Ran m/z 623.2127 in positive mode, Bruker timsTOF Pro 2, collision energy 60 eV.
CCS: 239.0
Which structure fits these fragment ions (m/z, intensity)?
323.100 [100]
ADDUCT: [2M+Na]+
FORMULA: C16H16N2O4
